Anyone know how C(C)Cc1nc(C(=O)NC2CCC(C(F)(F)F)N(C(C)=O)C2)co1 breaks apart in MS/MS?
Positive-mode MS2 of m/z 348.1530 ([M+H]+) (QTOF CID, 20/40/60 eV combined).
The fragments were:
+++ (over 30%): 138.056; 152.069 [C6H9F3N+]; 306.143 [C13H19F3N3O2+]; 348.154 [C15H21F3N3O3+] | ++ (5 to 30%): 110.060 [C6H8NO+]; 132.062 [C6H8F2N+]; 155.082 | + (up to 5%): 85.045; 98.022 [C2H3F3N+]; 124.038 [C4H5F3N+]; 194.079 [C8H11F3NO+]; 289.116 [C13H16F3N2O2+]
CCS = 172.2
